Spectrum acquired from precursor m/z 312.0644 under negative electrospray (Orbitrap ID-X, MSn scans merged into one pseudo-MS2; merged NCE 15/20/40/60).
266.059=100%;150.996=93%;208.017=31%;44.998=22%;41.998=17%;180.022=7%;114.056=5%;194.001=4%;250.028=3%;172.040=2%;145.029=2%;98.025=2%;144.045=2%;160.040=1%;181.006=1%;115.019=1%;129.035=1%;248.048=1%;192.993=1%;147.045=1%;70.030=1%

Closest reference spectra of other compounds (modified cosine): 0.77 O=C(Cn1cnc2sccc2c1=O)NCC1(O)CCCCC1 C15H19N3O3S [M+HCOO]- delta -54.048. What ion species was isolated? [M+HCOO]-. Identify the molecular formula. C13H14ClNO3. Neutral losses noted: CH2O2 (formic acid from the adduct) to 266.059. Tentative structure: CC(C)(O)CNC(=O)c1ccc(Cl)c2occc12.
